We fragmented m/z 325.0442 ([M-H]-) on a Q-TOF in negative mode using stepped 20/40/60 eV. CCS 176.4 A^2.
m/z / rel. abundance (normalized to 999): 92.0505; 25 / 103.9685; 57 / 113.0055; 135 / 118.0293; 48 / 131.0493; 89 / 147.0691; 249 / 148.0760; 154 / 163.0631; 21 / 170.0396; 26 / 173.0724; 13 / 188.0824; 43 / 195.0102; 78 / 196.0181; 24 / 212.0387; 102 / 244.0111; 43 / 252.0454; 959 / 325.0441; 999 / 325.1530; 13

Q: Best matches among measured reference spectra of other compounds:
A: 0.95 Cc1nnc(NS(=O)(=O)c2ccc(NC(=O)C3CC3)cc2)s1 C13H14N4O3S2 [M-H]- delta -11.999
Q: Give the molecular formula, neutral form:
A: C12H14N4O3S2
Q: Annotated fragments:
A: 212.0387 C9H10NO3S-, 148.0760 C9H10NO-, 113.0055 C5H5OS-
Q: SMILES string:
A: CCC(=O)Nc1ccc(S(=O)(=O)Nc2nnc(C)s2)cc1
